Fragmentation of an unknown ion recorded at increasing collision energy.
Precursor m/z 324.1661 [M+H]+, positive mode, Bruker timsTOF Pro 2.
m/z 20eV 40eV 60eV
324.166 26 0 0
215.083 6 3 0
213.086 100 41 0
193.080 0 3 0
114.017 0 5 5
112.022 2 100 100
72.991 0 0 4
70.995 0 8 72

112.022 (C5H6NS+) becomes the base peak at high energy, while 213.086 (C10H14FN2S+) holds that role at low energy.
Which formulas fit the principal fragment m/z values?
213.086 C10H14FN2S+, 112.022 C5H6NS+
MolecularFormula:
C15H22FN5S
Best-matching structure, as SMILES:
Cc1nc(CN2CC(F)CC2CN(C)Cc2cc[nH]n2)cs1
